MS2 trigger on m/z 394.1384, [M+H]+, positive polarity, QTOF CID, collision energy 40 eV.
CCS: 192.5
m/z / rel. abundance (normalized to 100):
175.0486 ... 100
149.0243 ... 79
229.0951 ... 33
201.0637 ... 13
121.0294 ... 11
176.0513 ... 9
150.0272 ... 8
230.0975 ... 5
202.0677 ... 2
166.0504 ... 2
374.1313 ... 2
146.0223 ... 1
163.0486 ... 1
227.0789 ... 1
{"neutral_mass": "393.1300", "precursor_ion": "C19H19F3N3O3+", "fragments": "229.0951 C11H12F3N2+; 201.0637 C9H8F3N2+; 175.0486 C7H6F3N2+; 149.0243 C8H5O3+", "formula": "C19H18F3N3O3", "rdbe": "11", "groups": "carboxylic acid; amide; benzene ring; pyridine; piperidine; trifluoromethyl", "smiles": "O=C(O)c1cccc(C(=O)NC2CCN(c3ccc(C(F)(F)F)cn3)CC2)c1"}
